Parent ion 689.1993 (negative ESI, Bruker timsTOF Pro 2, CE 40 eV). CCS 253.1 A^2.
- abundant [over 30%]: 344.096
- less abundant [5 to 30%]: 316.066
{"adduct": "[2M-H]-", "neutral_mass": "345.1035", "formula": "C18H19NO4S", "smiles": "O=C(CS(=O)(=O)c1ccc(O)cc1)NC1(c2ccccc2)CCC1"}
